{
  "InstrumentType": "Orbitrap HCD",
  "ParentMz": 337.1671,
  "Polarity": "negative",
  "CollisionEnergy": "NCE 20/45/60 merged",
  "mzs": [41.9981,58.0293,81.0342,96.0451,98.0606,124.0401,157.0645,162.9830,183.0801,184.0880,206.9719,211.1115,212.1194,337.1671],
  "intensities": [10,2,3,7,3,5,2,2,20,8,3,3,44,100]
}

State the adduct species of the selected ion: [M-H]-. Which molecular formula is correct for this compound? C19H22N4O2. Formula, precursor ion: C19H21N4O2-. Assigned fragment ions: 212.1194 C13H14N3-, 184.0880 C11H10N3-, 183.0801 C11H9N3-, 96.0451 C5H6NO-, 41.9981 CNO-. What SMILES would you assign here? O=C1CCCC(C(=O)Nc2ccc(-c3ncc4n3CCCC4)cc2)N1.
